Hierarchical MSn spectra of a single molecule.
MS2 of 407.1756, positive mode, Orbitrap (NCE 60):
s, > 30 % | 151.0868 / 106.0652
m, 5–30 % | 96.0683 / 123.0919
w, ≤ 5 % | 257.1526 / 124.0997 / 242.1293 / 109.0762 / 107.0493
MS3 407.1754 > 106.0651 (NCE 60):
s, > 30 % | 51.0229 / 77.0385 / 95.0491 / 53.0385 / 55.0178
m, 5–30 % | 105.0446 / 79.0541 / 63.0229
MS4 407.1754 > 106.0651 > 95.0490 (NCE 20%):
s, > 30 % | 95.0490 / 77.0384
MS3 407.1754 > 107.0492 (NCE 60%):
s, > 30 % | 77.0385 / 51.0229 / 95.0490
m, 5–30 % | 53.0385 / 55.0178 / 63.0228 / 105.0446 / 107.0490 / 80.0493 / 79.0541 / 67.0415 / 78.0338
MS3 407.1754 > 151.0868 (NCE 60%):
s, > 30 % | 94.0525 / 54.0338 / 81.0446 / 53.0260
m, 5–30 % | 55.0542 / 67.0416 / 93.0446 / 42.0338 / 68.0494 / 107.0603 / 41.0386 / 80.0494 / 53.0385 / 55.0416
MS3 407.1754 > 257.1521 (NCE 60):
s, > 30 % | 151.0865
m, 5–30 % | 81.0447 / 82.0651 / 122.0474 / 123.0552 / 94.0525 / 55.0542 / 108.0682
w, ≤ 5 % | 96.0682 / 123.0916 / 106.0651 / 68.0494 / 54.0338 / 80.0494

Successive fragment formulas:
C19H27N4O4S+ -(C12H19N3O4S)-> C7H8N+
C19H27N4O4S+ -(C11H16N2O3S)-> C8H11N2O+
Adduct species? [M+H]+. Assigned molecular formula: C19H26N4O4S. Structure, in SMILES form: CCCc1cc(C(=O)Nc2ccc(CS(=O)(=O)N3CCOCC3)cc2)n(C)n1.
